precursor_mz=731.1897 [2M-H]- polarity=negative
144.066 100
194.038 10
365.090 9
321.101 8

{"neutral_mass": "366.0982", "formula": "C17H19ClN2O5", "fragments": "365.090 C17H18ClN2O5-; 321.101 C16H18ClN2O3-; 194.038 C10H9ClNO-; 144.066 C6H10NO3-", "smiles": "O=C(O)CC1CN(C(=O)C2CCN(c3ccc(Cl)cc3)C2=O)CCO1", "instrument": "Bruker timsTOF Pro 2", "collision_energy": "60 eV", "ccs": "251.6"}
